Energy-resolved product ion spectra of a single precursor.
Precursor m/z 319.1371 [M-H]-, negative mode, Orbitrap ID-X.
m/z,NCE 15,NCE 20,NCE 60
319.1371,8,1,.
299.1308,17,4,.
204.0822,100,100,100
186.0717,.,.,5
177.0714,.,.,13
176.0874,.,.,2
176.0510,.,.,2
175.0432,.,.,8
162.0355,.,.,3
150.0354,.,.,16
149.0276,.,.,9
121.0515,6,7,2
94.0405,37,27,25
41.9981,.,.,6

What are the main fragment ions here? 299.1308 C16H16FN4O-, 94.0405 C4H4N3-
State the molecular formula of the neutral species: C16H18F2N4O
Report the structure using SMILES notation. CC(NC(=O)C1(c2ccc(F)cc2F)CCCC1)c1ncn[nH]1
